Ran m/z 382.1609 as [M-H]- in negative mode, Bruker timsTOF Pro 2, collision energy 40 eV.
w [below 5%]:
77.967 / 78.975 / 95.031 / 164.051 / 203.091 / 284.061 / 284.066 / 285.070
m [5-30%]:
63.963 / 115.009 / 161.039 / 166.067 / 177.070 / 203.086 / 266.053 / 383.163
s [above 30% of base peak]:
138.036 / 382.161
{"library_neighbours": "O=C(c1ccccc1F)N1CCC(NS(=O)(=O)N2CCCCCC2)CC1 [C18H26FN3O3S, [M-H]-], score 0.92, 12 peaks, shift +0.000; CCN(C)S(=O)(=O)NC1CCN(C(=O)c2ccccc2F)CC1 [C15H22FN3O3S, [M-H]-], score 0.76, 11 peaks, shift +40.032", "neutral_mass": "383.1679", "formula": "C18H26FN3O3S", "name": "N-[1-(2-fluorobenzoyl)piperidin-4-yl]-3-methylpiperidine-1-sulfonamide", "smiles": "c1ccc(F)c(C(=O)N2CCC(NS(=O)(=O)N3CCCC(C)C3)CC2)c1"}
